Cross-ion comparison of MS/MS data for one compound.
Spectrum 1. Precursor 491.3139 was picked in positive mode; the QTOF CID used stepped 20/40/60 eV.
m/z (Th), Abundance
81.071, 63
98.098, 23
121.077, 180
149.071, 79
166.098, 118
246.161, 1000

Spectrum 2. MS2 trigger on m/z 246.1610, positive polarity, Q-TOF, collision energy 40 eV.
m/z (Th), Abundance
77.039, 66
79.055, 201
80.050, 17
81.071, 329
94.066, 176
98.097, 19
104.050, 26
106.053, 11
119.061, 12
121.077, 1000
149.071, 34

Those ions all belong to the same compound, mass 245.1533 from 491.3139 as [2M+H]+; 245.1537 from 246.1610 as [M+H]+.
formula	C14H19N3O
fragments	from the [2M+H]+ precursor, 246.161 C14H20N3O+; 166.098 C8H12N3O+; 149.071 C8H9N2O+; 121.077 C7H9N2+; 81.071 C6H9+
smiles	O=C(NC1CC2CC2C1)C1CCc2cn[nH]c2C1
name	N-{bicyclo[3.1.0]hexan-3-yl}-4,5,6,7-tetrahydro-1H-indazole-6-carboxamide
